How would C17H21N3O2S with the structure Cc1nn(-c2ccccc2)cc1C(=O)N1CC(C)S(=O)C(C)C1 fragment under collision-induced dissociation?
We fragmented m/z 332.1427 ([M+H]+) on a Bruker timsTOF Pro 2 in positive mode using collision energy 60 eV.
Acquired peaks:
strong (>30%): 185.0718 [C11H9N2O+] 116.0506 144.0458
medium (5-30%): 77.0393 [C6H5+] 142.0556 89.0392 130.0664 128.0631 104.0502 157.0773 [C10H9N2+] 158.0846 [C10H10N2+] 143.0631 156.0688 [C10H8N2+] 158.0610 127.0551 118.0656
Collision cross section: 180.5
